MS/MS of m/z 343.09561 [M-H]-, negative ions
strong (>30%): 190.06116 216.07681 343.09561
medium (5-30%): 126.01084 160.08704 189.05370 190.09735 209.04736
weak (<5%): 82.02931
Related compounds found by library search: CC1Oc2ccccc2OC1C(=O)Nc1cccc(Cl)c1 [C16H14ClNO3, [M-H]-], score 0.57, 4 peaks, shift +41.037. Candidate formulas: C11H18F2N2O8 (-0.7 ppm), C11H17F4N4O2P (+1.0 ppm), C17H17ClN4O2 (-3.2 ppm), C18H20N2OS2 (+3.4 ppm), C23H14F2O (+4.7 ppm); 47 CHNOPSFCl formulas within 5 ppm. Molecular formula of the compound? C17H17ClN4O2. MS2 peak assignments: 216.07681 C11H10N3O2-, 82.02931 C4H4NO-. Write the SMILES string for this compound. O=C(CN1CCN(c2cccc(Cl)c2)C1=O)NCc1cccnc1. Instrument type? Orbitrap ID-X. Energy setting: 20% (normalized).
